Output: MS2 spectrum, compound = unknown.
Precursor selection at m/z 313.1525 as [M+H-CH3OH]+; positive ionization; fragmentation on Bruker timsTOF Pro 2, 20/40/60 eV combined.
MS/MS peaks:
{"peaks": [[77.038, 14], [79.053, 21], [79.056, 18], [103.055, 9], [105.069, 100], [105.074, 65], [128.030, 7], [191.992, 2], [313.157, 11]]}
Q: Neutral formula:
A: C17H23F3N2O2
Q: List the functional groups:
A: amide, methoxy, tertiary amine, benzene ring, piperidine, trifluoromethyl
Q: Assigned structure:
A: COCc1cccc(CN2CC(NC(C)=O)CCC2C(F)(F)F)c1
Q: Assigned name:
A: N-(1-{[3-(methoxymethyl)phenyl]methyl}-6-(trifluoromethyl)piperidin-3-yl)acetamide
